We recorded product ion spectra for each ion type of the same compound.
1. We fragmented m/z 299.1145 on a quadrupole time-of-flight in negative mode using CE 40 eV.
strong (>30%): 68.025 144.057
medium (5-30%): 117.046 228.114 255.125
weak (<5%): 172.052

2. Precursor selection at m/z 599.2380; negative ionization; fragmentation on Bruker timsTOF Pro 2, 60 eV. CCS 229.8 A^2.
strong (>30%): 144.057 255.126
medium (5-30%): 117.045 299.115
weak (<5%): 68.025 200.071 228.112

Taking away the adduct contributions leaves 300.1218 from 299.1145 as [M-H]-, 300.1226 from 599.2380 as [2M-H]-.
1. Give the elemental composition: C15H16N4O3
2. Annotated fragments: from the [M-H]- precursor, 255.125 C14H15N4O-, 228.114 C13H14N3O-, 144.057 C8H6N3-, 68.025 C2H2N3-
3. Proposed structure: O=C(O)C1CCCN(C(=O)c2cccc(-n3cncn3)c2)C1
